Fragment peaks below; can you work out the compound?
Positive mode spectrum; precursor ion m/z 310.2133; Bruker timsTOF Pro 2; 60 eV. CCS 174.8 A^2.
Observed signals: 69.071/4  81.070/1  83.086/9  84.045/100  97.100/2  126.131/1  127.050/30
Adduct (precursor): [M+H]+. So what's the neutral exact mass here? 309.2052. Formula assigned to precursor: C16H28N3O3+. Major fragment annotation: 127.050 C5H7N2O2+, 84.045 C4H6NO+, 83.086 C6H11+, 69.071 C5H9+. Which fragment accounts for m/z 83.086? C6H11+. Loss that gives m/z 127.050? C11H21NO. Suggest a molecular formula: C16H27N3O3. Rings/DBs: 5. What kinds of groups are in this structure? amide; imide; urea; pyrrolidine. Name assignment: 1-[2-(2,2-dipropylpyrrolidin-1-yl)-2-oxoethyl]-1,3-diazinane-2,4-dione. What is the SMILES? CCCC1(CCC)CCCN1C(=O)CN1CCC(=O)NC1=O.
